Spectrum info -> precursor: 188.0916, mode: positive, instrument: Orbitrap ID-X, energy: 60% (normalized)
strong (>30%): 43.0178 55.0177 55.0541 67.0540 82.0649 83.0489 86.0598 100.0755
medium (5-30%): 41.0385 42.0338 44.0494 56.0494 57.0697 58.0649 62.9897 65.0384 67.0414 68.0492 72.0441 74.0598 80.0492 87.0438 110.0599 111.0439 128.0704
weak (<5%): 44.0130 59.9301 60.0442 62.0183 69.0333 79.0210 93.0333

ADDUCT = [M+H]+
CANDIDATE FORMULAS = C8H13NO4 (-0.7 ppm)
FORMULA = C8H13NO4
FRAGMENTS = 100.0755 C5H10NO+, 86.0598 C4H8NO+, 83.0489 C5H7O+, 82.0649 C5H8N+, 67.0540 C5H7+, 55.0541 C4H7+, 55.0177 C3H3O+, 43.0178 C2H3O+
SMILES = CC(=O)NC(C)C(=O)CCC(=O)O
NAME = Alaremycin 2
